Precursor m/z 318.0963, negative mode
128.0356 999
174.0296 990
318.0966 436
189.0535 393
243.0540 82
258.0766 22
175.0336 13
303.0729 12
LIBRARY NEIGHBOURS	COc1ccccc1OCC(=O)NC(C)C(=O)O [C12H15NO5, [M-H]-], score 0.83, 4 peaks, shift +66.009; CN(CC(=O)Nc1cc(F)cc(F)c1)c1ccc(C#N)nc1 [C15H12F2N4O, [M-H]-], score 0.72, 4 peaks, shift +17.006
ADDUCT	[M-H]-
NEUTRAL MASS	319.1031
FORMULA	C14H16F3NO4
FRAGMENTS	189.0535 C9H8F3O-; 174.0296 C8H5F3O-; 128.0356 C5H6NO3-
NAME	rac-N-[(3R,4R)-4-hydroxyoxolan-3-yl]-2-methoxy-2-[2-(trifluoromethyl)phenyl]acetamide
SMILES	COC(C(=O)NC1COCC1O)c1ccccc1C(F)(F)F
INSTRUMENT	Bruker timsTOF Pro 2
COLLISION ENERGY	20 eV
CCS	166.4
